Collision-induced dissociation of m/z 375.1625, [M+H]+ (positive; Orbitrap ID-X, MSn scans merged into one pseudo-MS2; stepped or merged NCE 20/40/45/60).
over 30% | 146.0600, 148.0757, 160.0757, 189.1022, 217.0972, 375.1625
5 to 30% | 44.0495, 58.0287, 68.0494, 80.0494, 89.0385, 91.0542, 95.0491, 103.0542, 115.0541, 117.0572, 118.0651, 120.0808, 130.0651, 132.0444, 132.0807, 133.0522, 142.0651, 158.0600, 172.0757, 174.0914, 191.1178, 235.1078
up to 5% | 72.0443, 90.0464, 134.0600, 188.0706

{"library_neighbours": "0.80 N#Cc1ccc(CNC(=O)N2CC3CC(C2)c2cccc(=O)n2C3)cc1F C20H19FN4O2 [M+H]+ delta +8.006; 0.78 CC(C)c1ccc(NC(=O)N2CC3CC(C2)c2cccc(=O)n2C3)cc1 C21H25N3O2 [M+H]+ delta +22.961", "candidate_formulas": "C19H20F2N4O2 (-0.6 ppm), C9H27ClN10S2 (+0.6 ppm), C15H32Cl2N2O2S (-2.5 ppm), C14H20F6N4O (+2.9 ppm), C13H26Cl2F2N6 (-3.2 ppm); 50 CHNOPSFCl formulas within 5 ppm", "formula": "C19H20F2N4O2", "fragments": "217.0972 C12H13N2O2+, 191.1178 C11H15N2O+, 189.1022 C11H13N2O+, 174.0914 C11H12NO+, 160.0757 C10H10NO+, 148.0757 C9H10NO+, 146.0600 C9H8NO+, 44.0495 C2H6N+", "groups": "urea; pyridine; piperidine; aryl fluoride", "smiles": "CC(NC(=O)N1CC2CC(C1)c1cccc(=O)n1C2)c1c(F)cncc1F"}
